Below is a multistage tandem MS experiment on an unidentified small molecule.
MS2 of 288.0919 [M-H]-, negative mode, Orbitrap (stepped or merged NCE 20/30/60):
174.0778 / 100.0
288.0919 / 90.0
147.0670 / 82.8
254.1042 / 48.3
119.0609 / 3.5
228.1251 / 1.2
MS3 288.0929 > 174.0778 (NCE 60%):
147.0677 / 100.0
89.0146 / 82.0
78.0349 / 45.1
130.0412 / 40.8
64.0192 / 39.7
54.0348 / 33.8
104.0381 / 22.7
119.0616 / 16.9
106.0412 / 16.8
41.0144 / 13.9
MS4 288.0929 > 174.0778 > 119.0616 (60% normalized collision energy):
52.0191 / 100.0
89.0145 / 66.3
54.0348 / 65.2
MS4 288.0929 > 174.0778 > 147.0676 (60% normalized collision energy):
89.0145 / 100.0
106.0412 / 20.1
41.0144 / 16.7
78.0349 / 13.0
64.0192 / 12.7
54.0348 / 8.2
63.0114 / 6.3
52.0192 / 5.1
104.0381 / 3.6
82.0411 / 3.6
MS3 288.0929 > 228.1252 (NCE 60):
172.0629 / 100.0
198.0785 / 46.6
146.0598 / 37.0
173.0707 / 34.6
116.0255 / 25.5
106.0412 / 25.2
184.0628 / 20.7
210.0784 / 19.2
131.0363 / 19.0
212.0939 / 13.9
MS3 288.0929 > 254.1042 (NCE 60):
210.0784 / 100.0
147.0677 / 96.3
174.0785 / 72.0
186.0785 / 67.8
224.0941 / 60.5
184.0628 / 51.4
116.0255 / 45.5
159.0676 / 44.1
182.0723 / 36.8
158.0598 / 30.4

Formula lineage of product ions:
C13H14N5OS- -(C5H6OS)-> C8H8N5- -(CHN3)-> C7H7N2-
C13H14N5OS- -(C5H6OS)-> C8H8N5- -(CHN)-> C7H7N4-
C13H14N5OS- -(COS)-> C12H14N5-
C13H14N5OS- -(H2S)-> C13H12N5O-
Formula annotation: C13H15N5OS
Give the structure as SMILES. c1(C)nc(-c2ccnc(NC(=O)CC3CSC3)c2)n[nH]1
